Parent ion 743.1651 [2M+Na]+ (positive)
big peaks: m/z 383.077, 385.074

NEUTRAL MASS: 360.0877
FORMULA: C18H17ClN2O4
RDBE: 11
INSTRUMENT: Bruker timsTOF Pro 2
COLLISION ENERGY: 20 eV
CCS: 255.1
